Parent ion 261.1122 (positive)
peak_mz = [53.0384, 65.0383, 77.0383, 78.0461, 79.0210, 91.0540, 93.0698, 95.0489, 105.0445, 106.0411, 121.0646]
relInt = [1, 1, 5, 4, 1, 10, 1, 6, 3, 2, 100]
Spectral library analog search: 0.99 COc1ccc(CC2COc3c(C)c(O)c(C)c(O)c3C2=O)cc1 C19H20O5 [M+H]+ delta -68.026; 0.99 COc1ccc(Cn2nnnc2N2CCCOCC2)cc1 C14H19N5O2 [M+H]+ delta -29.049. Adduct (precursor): [M+H]+. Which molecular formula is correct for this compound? C15H16O4. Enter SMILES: COc1ccc(CCc2cc(OC)cc(=O)o2)cc1. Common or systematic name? 7,8-Dihydroyangonin. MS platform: Orbitrap ID-X. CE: NCE 60%.
